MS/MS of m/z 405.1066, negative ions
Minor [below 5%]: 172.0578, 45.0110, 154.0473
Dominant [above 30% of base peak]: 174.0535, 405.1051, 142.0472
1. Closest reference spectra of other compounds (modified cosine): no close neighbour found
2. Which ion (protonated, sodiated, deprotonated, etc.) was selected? [M-H]-
3. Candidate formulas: C20H17F3N2O4 (-0.4 ppm), C22H21ClF2O3 (-2.1 ppm), C13H23ClF3N4O3P (-2.4 ppm); 106 CHNOPSFCl formulas within 5 ppm
4. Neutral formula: C20H17F3N2O4
5. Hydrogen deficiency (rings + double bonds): 12
6. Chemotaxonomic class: Anilides
7. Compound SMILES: COc1cccc2c1c(O)c(C(=O)N(C)c1ccc(C(F)(F)F)cc1)c(=O)n2C
8. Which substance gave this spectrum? Tasquinimod
9. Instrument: Orbitrap ID-X
10. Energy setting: stepped or merged NCE 20/30/60
